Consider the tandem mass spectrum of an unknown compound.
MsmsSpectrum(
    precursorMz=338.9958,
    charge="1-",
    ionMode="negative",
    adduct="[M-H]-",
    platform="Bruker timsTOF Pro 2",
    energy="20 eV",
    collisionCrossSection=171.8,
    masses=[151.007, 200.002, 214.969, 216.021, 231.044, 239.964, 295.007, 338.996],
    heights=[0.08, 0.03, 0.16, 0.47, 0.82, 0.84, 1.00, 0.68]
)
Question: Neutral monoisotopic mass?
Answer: 340.0033
Question: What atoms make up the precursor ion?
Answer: C12H8ClN4O4S-
Question: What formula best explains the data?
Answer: C12H9ClN4O4S
Question: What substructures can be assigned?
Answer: carboxylic acid, nitrile, sulfonamide, benzene ring, pyrazole, aryl chloride
Question: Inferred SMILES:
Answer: Cn1nc(NS(=O)(=O)c2ccc(C#N)c(Cl)c2)cc1C(=O)O
Question: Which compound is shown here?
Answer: 3-(3-chloro-4-cyanobenzenesulfonamido)-1-methyl-1H-pyrazole-5-carboxylic acid
